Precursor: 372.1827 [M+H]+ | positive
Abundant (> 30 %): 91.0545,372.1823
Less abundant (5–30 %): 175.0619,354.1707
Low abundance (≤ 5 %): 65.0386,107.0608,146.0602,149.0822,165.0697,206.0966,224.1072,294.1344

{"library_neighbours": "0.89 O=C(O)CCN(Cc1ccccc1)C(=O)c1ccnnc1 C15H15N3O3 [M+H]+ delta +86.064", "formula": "C22H21N5O", "fragments": "354.1707 C22H20N5+, 224.1072 C15H14NO+, 175.0619 C8H7N4O+, 91.0545 C7H7+", "neutral_losses": "H2O (water) to 354.1707", "groups": "amide, benzene ring, pyrimidine", "smiles": "Cc1cccc(N(Cc2ccccc2)C(=O)c2nc3nc(C)cc(C)n3n2)c1", "instrument": "Bruker timsTOF Pro 2", "collision_energy": "stepped 20/40/60 eV", "ccs": "190.5"}
